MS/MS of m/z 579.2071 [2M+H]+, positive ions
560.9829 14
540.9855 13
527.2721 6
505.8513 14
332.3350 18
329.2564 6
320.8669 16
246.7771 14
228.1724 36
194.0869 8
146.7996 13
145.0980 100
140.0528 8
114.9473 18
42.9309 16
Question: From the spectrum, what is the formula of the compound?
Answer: C13H15N5OS
Question: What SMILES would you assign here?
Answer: NCC1CCCN1C(=O)c1cnc(-c2ncccn2)s1
Question: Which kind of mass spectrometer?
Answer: Bruker timsTOF Pro 2
Question: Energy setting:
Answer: 60 eV
Question: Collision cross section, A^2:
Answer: 227.0
